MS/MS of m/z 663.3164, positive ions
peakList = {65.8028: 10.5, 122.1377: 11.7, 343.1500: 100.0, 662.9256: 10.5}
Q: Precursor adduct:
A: [2M+Na]+
Q: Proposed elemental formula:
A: C19H20N4O
Q: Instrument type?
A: Bruker timsTOF Pro 2
Q: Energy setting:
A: 60 eV
Q: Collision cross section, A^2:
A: 268.6
